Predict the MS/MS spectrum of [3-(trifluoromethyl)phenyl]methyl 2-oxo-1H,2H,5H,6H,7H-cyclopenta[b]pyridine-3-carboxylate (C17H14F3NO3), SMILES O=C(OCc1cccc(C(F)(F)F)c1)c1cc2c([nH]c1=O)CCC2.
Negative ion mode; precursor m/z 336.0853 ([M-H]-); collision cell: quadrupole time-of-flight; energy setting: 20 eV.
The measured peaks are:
TALL (over 30%)	177.043 [C9H7NO3-] 292.095 [C16H13F3NO-] 336.085 [C17H13F3NO3-]
MEDIUM (5 to 30%)	176.035 [C9H6NO3-]
CCS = 174.9
